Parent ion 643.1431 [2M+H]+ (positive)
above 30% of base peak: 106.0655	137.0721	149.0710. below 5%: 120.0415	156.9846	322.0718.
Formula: C15H13ClFN3O2
Groups: amide; urea; benzene ring; aryl fluoride; aryl chloride
Smiles: NC(=O)Nc1ccc(CNC(=O)c2ccc(F)cc2Cl)cc1
Instrument: Bruker timsTOF Pro 2
Collision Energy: 40 eV
Ccs: 243.4
